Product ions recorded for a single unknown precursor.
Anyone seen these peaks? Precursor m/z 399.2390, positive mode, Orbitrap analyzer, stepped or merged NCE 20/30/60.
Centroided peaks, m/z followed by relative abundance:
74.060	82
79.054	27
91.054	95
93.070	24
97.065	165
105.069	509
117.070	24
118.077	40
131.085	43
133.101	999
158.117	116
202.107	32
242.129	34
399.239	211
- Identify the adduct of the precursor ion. [M+H]+
- Exact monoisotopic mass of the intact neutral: 398.2318
- Fragment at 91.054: C7H7+
- Fragment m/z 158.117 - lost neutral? C14H15N3O
- Formula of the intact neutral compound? C22H30N4O3
- Substructure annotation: urea; benzene ring; morpholine; pyrazole
- Structure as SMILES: CC(C)c1ccc(Cn2nccc2NC(=O)N2CCOC3(CCCOC3)C2)cc1
